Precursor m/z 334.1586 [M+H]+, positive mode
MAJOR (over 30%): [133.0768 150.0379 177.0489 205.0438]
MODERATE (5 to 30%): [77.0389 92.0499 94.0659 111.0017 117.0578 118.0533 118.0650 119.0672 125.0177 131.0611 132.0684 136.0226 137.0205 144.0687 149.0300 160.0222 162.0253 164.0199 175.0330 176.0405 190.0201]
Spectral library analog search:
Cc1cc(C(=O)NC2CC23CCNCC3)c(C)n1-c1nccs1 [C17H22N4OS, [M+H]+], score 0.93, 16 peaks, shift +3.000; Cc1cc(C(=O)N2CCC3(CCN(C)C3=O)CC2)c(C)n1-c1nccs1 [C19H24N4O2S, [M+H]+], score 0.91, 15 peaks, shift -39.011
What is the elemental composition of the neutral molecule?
C17H23N3O2S
Which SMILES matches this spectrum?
Cc1cc(C(=O)NC2CCCC2(C)CO)c(C)n1-c1nccs1
Instrument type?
Bruker timsTOF Pro 2
Which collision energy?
60 eV
CCS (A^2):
182.4
